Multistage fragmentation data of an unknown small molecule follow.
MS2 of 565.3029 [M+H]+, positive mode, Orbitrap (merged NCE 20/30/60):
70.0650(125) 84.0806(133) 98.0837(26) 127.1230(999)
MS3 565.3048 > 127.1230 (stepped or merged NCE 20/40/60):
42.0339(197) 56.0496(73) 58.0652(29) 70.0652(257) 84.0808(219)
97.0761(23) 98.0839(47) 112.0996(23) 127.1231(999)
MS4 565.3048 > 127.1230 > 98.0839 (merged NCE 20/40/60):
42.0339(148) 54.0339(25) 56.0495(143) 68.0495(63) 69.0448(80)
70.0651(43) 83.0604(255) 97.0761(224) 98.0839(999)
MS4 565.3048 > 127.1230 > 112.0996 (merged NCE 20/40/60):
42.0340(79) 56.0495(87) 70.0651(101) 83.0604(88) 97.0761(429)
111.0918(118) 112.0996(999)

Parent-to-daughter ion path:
C32H37N8O2+ -(C25H22N6O2)-> C7H15N2+ -(C2H5)-> C5H10N2+
C32H37N8O2+ -(C25H22N6O2)-> C7H15N2+ -(CH3)-> C6H12N2+
- Which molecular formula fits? C32H36N8O2
- Connectivity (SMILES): Cc1cccc(Cn2nc(C3CC3)c3c(NC(=O)c4cnc5cc(OCCN6CCN(C)CC6)ccn45)cccc32)n1
